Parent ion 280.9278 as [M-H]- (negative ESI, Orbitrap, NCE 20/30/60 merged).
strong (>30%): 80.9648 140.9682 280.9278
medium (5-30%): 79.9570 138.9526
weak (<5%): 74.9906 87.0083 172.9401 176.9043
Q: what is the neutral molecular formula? C4H10O6S4
How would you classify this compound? Organic acids and derivatives > Organic sulfonic acids and derivatives > Organosulfonic acids and derivatives
Resolved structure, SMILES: O=S(=O)(O)CCSSCCS(=O)(=O)O
